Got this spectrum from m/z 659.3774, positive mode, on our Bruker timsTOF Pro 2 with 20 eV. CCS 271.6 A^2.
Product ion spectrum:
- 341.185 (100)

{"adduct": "[2M+Na]+", "neutral_mass": "318.1943", "formula": "C18H26N2O3", "precursor_ion": "C36H52N4NaO6+", "fragments": "341.185 C18H26N2NaO3+"}
